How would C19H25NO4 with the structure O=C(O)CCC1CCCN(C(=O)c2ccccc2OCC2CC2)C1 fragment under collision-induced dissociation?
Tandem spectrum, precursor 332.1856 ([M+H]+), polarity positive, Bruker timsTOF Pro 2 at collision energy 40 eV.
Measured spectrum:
strong (>30%): 121.0287 [C7H5O2+] 140.1075 [C8H14NO+]
medium (5-30%): 96.0812 [C6H10N+] 133.0290 [C8H5O2+] 158.1181 [C8H16NO2+]
weak (<5%): 93.0338 [C6H5O+] 147.0811 [C10H11O+] 175.0765 [C11H11O2+]
